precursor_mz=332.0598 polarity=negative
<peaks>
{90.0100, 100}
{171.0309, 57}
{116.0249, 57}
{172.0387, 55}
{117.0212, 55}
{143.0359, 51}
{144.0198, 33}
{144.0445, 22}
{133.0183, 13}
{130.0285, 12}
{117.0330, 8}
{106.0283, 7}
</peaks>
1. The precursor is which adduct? [M-H]-
2. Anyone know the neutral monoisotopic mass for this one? 333.0684
3. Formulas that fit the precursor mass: C11H22Cl2NO4P (+2.2 ppm), C17H11N5OS (-4.1 ppm), C12H11N7O3S (+8.0 ppm); 78 CHNOPSFCl formulas within 10 ppm
4. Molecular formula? C17H11N5OS
5. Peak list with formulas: 172.0387 C8H4N4O-; 171.0309 C8H3N4O-; 144.0198 C7H2N3O-; 143.0359 C7H3N4-; 116.0249 C6H2N3-
6. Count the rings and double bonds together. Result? 15
7. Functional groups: nitrile; thioether; benzene ring; pyridine; pyrazole; pyrimidine
8. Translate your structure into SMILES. N#Cc1cnn2c(O)cc(CSc3ccnc4ccccc34)nc12
9. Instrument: Bruker timsTOF Pro 2
10. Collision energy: 60 eV
11. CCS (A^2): 177.8
